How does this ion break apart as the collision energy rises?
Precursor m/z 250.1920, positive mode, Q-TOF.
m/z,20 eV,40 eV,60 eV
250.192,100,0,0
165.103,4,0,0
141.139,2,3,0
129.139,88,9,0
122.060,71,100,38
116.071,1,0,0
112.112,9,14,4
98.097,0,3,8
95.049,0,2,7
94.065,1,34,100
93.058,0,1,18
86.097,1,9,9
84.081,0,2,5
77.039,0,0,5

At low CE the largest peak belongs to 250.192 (C14H24N3O+); by high CE, 94.065 (C6H8N+) is largest.
ADDUCT	[M+H]+
FORMULA	C14H23N3O
SMILES	Cc1ccc(O)c(CN2CCN(C)CC2(C)C)n1
